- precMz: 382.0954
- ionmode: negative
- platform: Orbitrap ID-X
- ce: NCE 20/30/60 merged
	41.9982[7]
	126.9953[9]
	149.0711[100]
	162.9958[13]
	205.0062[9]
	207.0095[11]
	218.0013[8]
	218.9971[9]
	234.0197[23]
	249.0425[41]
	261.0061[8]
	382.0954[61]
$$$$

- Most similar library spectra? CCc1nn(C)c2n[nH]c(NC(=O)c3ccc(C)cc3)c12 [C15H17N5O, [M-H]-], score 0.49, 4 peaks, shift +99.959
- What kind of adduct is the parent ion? [M-H]-
- What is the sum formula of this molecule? C20H18ClN3O3
- Any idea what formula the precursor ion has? C20H17ClN3O3-
- Which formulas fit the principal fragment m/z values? 249.0425 C12H10ClN2O2-; 205.0062 C11H6ClO2-; 162.9958 C9H4ClO-; 149.0711 C8H9N2O-; 126.9953 C6H4ClO-
- Anything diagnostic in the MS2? 41.9982 = cyanate
- Ring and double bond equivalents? 13
- Which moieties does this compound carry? amide; methoxy; aniline nitrogen; benzene ring; furan; aryl chloride
- Name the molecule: 2-anilino-N'-{[5-(3-chloro-4-methoxyphenyl)-2-furyl]methylene}acetohydrazide
- Structure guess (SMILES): c1(-c2ccc(C=NNC(=O)CNc3ccccc3)o2)ccc(OC)c(Cl)c1
